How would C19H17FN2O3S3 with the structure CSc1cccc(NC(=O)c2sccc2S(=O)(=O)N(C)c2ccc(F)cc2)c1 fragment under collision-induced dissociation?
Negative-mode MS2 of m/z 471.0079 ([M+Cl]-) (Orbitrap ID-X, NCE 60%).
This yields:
206.0434 (100), 191.0199 (48), 172.0556 (7), 146.9572 (73), 134.0405 (29), 91.9806 (7, CH2NO2S-), 82.9954 (64, C4H3S-), 64.9696 (8), 58.9954 (13)
